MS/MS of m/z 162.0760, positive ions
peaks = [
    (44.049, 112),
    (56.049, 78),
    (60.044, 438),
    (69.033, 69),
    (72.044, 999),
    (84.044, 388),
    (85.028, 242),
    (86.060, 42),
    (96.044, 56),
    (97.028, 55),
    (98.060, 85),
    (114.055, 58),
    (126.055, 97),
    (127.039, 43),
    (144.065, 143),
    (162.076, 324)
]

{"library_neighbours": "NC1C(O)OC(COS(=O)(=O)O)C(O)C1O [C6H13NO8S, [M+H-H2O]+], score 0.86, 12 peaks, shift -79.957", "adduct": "[M+H-H2O]+", "formula": "C6H13NO5", "fragments": "84.044 C4H6NO+, 72.044 C3H6NO+, 60.044 C2H6NO+", "class": "Carbohydrates and carbohydrate conjugates", "smiles": "NC(C=O)C(O)C(O)C(O)CO", "name": "(2R,3R,4S,5R)-2-amino-3,4,5,6-tetrahydroxyhexanal", "reported_from": "Escherichia coli", "instrument": "Orbitrap ID-X", "collision_energy": "20% (normalized)"}
